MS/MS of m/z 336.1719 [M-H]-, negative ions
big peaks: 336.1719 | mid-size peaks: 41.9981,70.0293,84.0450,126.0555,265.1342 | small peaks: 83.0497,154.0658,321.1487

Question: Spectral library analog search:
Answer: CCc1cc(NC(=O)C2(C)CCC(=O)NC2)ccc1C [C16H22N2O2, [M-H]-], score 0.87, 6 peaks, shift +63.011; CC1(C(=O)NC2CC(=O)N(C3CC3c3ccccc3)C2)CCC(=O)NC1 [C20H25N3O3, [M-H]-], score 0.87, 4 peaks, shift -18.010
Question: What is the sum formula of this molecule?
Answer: C20H23N3O2
Question: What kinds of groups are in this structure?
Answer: amide; lactam; benzene ring; pyridine
Question: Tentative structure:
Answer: CC(NC(=O)C1(C)CCC(=O)NC1)c1ccc(-c2cccnc2)cc1
Question: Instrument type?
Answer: Orbitrap ID-X
Question: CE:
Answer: stepped or merged NCE 20/45/60
